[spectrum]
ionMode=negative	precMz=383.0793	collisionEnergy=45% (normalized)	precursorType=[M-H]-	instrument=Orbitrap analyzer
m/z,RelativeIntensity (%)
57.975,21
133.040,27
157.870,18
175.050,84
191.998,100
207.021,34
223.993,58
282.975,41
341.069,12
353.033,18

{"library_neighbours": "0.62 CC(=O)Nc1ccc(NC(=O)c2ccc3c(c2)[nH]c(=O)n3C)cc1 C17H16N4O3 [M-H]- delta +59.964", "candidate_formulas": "C16H15F3N4O2S (-0.5 ppm), C9H19ClF2N4O8 (+1.6 ppm), C20H17ClN2O4 (-2.9 ppm); 89 CHNOPSFCl formulas within 5 ppm", "formula": "C20H17ClN2O4", "fragments": "353.033 C18H10ClN2O4-, 341.069 C18H14ClN2O3-, 207.021 C11H8ClO2-, 191.998 C10H5ClO2-, 175.050 C9H7N2O2-, 133.040 C7H5N2O-", "smiles": "COc1cc(Cl)cc2c1OC=CC(C(=O)Nc1ccc(NC(C)=O)cc1)=C2"}
